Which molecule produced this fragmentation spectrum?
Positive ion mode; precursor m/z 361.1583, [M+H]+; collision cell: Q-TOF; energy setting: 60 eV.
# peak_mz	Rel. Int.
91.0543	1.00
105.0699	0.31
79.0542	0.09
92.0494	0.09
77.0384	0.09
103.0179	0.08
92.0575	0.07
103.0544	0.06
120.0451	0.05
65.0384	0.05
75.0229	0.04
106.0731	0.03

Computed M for [M+H]+: 361.1583 - 1.0073 = 360.1510
Elemental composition C19H24N2O3S (+0.7 ppm, RDBE 9), picked from 84 formulas within 10 ppm.
Explained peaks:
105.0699 C8H9+, loss of C11H16N2O3S
92.0494 C6H6N+, loss of C13H19NO3S
91.0543 C7H7+, loss of C12H18N2O3S; benzyl/tropylium
79.0542 C6H7+, loss of C13H18N2O3S
77.0384 C6H5+, loss of C13H20N2O3S; phenyl
It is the C19H24N2O3S compound drawn as CC(C)C(CNS(=O)(=O)c1cccc(C(N)=O)c1)Cc1ccccc1.
